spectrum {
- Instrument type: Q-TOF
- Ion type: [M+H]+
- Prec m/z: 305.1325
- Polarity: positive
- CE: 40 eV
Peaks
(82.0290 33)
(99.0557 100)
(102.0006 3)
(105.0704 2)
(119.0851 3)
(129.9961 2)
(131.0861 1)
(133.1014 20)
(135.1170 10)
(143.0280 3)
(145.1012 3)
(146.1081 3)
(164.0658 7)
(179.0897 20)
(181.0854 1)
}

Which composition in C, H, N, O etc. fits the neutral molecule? C16H20N2O2S. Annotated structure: Cc1cc(NC(=O)CSc2c(C)c(C)cc(C)c2C)on1.
